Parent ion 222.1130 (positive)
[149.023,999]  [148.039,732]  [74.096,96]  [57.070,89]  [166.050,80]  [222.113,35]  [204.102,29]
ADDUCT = [M+H]+
NEUTRAL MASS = 221.1052
FORMULA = C12H15NO3
FRAGMENTS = 149.023 C8H5O3+; 148.039 C8H6NO2+; 74.096 C4H12N+
DIAGNOSTIC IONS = 57.070 = butyl cation
SMILES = CC(C)(C)NC(=O)c1ccccc1C(=O)O
INSTRUMENT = Orbitrap ID-X
COLLISION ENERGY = NCE 20
